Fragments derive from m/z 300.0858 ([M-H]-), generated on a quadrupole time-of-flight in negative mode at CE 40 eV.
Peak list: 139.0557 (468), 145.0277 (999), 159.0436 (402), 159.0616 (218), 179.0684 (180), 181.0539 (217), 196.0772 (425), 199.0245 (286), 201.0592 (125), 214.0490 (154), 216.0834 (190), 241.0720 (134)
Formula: C14H14F3NO3
Smiles: CN(Cc1cccc(C(F)(F)F)c1)C(=O)C1(C(=O)O)CC1
